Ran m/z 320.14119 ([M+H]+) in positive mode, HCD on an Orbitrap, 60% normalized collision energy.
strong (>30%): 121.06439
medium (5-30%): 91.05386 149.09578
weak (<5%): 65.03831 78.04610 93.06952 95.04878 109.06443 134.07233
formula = C18H22ClNO2
smiles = CCC(NCC(O)c1ccc(Cl)cc1)c1ccc(OC)cc1
